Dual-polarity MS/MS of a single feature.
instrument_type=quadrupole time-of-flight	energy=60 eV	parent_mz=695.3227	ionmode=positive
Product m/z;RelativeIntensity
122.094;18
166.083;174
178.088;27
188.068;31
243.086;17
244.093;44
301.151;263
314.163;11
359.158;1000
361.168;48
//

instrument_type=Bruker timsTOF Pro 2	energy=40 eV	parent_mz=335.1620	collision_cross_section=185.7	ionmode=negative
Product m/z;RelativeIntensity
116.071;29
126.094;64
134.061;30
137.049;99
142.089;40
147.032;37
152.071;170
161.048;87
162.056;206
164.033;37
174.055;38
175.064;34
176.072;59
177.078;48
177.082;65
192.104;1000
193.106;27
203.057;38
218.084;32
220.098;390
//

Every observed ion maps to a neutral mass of 336.1667 from 695.3227 as [2M+Na]+, 336.1693 from 335.1620 as [M-H]-.
FORMULA: C17H24N2O5
FRAGMENTS: from the [2M+Na]+ precursor, 359.158 C17H24N2NaO5+; 188.068 C9H11NNaO2+; 166.083 C7H13NNaO2+
SMILES: CCCN(CC(=O)O)C1CCN(c2cc(OC)cc(OC)c2)C1=O
